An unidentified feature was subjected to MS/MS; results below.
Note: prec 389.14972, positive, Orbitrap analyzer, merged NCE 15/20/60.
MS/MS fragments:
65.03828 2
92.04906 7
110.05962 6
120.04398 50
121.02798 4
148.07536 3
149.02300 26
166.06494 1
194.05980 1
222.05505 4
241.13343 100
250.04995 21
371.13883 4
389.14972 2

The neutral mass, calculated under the [M+H]+ assumption, is 389.14972 - 1.0073 = 388.1424 Da.
68 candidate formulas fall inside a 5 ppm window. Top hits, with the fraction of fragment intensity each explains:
C23H20N2O4 +0.4 ppm, 100%
C13H18F2N8O4 +1.4 ppm, 99%
C18H21ClN6O2 +2.6 ppm, 100%
C17H21N6O3P +3.0 ppm, 100%
Candidate C23H20N2O4 preferred (+0.4 ppm, RDBE 15); candidates such as C18H21ClN6O2 achieve the same coverage only with more heteroatom kinds.
Product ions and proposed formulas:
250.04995 C15H8NO3+, loss of C8H13NO
241.13343 C15H17N2O+, loss of C8H4O3
149.02300 C8H5O3+, loss of C15H16N2O
120.04398 C7H6NO+, loss of C16H15NO3
92.04906 C6H6N+, loss of C17H15NO4
Portions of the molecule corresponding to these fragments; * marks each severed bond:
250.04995 *C(=O)c1cccc(NC(=O)c2ccccc2C(*)=O)c1
241.13343 *Nc1cccc(C(=O)N(CC)c2ccccc2)c1
149.02300 *C(=O)c1ccccc1C(=O)O
The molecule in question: 2-({3-[(ETHYLANILINO)CARBONYL]ANILINO}CARBONYL)-BENZOIC ACID (C23H20N2O4), SMILES CCN(C(=O)c1cccc(NC(=O)c2ccccc2C(=O)O)c1)c1ccccc1.
